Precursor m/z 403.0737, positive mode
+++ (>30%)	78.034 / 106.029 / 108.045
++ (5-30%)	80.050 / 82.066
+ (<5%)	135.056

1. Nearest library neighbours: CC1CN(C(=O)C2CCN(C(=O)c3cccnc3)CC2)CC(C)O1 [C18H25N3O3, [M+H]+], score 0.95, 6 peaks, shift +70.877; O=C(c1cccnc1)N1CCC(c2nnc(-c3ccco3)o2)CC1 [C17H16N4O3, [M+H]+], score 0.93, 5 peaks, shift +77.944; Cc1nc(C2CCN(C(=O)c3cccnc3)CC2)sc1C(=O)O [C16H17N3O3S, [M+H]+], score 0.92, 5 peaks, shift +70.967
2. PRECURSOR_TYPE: [M+H]+
3. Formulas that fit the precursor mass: C16H17Cl2FN4O3 (+0.6 ppm), C19H16Cl2N4O2 (+3.5 ppm), C13H19N6O3PS2 (-8.3 ppm), C11H21F3O8S2 (+8.5 ppm); 250 CHNOPSFCl formulas within 10 ppm
4. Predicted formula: C19H16Cl2N4O2
5. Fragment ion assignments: 108.045 C6H6NO+, 106.029 C6H4NO+, 82.066 C5H8N+, 80.050 C5H6N+, 78.034 C5H4N+
6. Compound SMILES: c1(C2CCN(C(=O)c3cccnc3)CC2)nc(-c2c(Cl)cccc2Cl)no1
7. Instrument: Bruker timsTOF Pro 2
8. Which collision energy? 60 eV
9. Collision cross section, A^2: 185.2
